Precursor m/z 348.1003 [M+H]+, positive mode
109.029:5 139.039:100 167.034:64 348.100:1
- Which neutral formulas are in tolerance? C13H15F2N3O6 (+0.4 ppm), C18H18ClNO4 (+1.7 ppm), C11H17N5O6S (+8.8 ppm); 88 CHNOPSFCl formulas within 10 ppm
- Suggest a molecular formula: C18H18ClNO4
- Which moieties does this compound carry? amide, benzene ring, aryl chloride
- Title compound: 3-[2-(7-chloro-8-methyl-1,2,3,4-tetrahydroquinolin-1-yl)-2-oxoethoxy]-2-methyl-4H-pyran-4-one
- Canonical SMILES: Cc1occc(=O)c1OCC(=O)N1CCCc2ccc(Cl)c(C)c21
- Which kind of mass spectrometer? Bruker timsTOF Pro 2
- Collision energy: 20/40/60 eV combined
- Collision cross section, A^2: 177.6
